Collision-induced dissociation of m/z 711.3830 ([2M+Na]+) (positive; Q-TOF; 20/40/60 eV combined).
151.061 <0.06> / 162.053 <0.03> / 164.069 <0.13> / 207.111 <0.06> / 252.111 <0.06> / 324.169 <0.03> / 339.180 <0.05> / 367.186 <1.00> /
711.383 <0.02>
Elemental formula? C17H24N6O2. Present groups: amide; alcohol; benzene ring; piperidine. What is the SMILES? Cc1ccc(-n2nnnc2N2CCCC(O)(CC(=O)N(C)C)C2)cc1.
